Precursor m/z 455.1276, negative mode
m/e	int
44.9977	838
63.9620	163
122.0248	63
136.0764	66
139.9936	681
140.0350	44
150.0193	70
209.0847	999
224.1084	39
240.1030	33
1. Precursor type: [M+HCOO]-
2. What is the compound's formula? C22H22N2O4S
3. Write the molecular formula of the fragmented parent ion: C23H23N2O6S-
4. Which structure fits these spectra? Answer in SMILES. COc1ccccc1N(C)S(=O)(=O)c1ccc(C(=O)NCc2ccccc2)cc1
5. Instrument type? Orbitrap ID-X
6. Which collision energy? NCE 60
